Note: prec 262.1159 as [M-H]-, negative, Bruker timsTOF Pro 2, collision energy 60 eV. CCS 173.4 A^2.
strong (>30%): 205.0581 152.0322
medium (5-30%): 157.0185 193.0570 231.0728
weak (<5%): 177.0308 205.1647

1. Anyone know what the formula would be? C14H15F2N3
2. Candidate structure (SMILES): Fc1ccc(-c2cnc(C3CCNCC3)[nH]2)cc1F
